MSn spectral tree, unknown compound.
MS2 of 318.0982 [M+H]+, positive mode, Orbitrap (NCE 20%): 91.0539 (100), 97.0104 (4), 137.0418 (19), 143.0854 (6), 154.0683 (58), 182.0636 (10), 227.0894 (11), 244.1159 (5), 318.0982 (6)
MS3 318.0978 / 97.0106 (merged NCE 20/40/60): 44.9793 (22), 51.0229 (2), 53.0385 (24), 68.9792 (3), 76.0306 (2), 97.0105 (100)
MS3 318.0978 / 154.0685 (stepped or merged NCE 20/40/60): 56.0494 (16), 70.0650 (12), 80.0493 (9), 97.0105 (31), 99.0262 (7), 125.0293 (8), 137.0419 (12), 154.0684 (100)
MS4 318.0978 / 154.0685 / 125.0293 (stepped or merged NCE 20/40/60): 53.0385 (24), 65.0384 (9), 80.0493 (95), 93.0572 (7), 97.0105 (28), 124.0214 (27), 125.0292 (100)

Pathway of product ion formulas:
C17H20NOS2+, minus C12H15NOS gives C5H5S+
C17H20NOS2+, minus C9H8OS gives C8H12NS+, minus C2H5 gives C6H7NS+
FORMULA: C17H19NOS2
SMILES: O=C(CSCc1ccccc1)NCC1(c2ccsc2)CC1
NAME: 2-(benzylsulfanyl)-N-{[1-(thiophen-3-yl)cyclopropyl]methyl}acetamide
